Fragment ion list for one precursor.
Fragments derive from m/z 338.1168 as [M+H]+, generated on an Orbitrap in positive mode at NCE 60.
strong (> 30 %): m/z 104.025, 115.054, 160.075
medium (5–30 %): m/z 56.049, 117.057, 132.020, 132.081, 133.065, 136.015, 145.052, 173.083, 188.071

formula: C15H19N3O4S
smiles: c1(C(=O)N2CCC(S(N)(=O)=O)C2)ccc(C(=O)NC2CC2)cc1
name: N-cyclopropyl-4-(3-sulfamoylpyrrolidine-1-carbonyl)benzamide
